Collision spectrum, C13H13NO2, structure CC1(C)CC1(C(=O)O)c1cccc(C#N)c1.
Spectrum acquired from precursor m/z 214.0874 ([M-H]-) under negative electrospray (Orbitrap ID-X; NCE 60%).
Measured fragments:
168.0815; 100% [C12H10N-] | 166.0658; 35% [C12H8N-] | 154.0659; 16% [C11H8N-] | 102.0345; 6% [C7H4N-] | 153.0579; 5% [C11H7N-].
